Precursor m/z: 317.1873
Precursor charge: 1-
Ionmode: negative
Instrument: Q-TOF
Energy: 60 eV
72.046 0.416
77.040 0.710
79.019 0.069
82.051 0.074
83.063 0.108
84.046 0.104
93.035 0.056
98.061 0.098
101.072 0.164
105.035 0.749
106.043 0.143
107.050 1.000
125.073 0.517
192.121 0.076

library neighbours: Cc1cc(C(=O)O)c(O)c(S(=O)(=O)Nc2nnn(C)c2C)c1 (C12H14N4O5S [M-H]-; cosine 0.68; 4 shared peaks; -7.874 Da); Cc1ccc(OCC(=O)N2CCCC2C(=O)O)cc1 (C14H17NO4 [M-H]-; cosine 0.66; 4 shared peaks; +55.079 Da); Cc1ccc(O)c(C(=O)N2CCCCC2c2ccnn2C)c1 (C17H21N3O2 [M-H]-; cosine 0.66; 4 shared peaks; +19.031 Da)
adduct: [M-H]-
formula: C18H26N2O3
fragments: 125.073 C6H9N2O-; 107.050 C7H7O-; 105.035 C7H5O-; 77.040 C6H5-; 72.046 C3H6NO-
rdbe: 7
groups: amide, phenol, alcohol, tertiary amine, benzene ring, piperazine
smiles: CC(O)(CC(=O)N1CCN(Cc2ccc(O)cc2)CC1)C1CC1
